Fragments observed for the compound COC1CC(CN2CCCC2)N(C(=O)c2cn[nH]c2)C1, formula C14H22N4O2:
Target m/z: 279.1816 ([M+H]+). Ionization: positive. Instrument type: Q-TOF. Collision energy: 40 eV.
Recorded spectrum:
above 30% of base peak | 95.0247 [C4H3N2O+], 114.0919 [C6H12NO+], 208.1088 [C10H14N3O2+]
5-30% | 82.0661 [C5H8N+], 108.0564 [C5H6N3+], 136.0511 [C6H6N3O+]
below 5% | 176.0829 [C9H10N3O+]
